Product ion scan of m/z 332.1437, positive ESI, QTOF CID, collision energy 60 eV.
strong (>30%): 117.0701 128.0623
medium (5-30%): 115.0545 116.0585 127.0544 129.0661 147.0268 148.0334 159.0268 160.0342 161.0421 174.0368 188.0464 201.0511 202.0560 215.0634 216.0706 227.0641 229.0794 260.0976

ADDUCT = [M+H]+
FORMULA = C17H21N3O2S
SMILES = N(CCc1ccc(-c2csc(N3CCOCC3)n2)cc1)C(C)=O
